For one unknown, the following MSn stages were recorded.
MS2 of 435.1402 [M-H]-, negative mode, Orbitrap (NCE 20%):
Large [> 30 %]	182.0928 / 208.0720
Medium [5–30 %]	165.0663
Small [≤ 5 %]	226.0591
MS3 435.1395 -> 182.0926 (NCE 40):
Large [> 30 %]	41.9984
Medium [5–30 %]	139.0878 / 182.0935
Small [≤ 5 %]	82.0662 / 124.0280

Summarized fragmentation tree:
C19H18F3N6O3- -(C11H6F3N3O)-> C8H12N3O2-
Question: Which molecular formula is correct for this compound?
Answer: C19H19F3N6O3
Question: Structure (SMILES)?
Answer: O=C(NCC1CCCC12NC(=O)NC2=O)Nc1ccn(-c2cccc(C(F)(F)F)c2)n1
